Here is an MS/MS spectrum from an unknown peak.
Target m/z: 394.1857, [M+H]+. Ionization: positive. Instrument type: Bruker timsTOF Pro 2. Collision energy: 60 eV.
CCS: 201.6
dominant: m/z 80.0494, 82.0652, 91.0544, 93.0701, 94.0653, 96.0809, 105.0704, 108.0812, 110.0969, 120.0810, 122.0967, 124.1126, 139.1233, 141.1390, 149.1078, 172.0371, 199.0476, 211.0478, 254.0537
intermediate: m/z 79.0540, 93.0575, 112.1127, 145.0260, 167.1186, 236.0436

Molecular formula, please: C19H22F3N5O
In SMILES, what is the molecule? C1CC2CNCC2CCN1C(=O)Nc1cnn(-c2ccc(C(F)(F)F)cc2)c1
